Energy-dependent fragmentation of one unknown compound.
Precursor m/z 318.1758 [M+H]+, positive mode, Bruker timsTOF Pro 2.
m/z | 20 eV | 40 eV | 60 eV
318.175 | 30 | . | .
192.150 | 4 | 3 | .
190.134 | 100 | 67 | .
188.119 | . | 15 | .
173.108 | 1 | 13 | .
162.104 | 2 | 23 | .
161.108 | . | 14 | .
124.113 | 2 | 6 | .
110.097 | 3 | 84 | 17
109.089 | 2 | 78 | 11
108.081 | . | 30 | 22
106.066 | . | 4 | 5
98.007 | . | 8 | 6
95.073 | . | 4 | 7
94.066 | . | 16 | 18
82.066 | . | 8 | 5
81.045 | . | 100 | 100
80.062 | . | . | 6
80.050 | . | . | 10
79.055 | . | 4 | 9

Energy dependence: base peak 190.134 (C11H16N3+) at low CE -> 81.045 (C4H5N2+) at high CE.
Which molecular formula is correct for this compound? C16H23N5S. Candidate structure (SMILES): CN(Cc1nccs1)C1CC12CCN(Cc1cc[nH]n1)CC2.
